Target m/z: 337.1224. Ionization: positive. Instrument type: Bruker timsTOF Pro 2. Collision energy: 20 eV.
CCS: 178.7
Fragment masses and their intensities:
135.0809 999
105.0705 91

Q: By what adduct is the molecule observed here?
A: [M+H]+
Q: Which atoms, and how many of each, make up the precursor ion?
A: C16H21N2O4S+
Q: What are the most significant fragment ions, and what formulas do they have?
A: 135.0809 C9H11O+; 105.0705 C8H9+
Q: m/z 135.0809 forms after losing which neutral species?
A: C7H10N2O3S
Q: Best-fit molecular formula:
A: C16H20N2O4S
Q: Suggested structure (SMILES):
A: COc1ccc(C)cc1CS(=O)C(C)C(=O)Nc1cc(C)no1
Q: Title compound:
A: 2-[(2-methoxy-5-methylphenyl)methanesulfinyl]-N-(3-methyl-1,2-oxazol-5-yl)propanamide
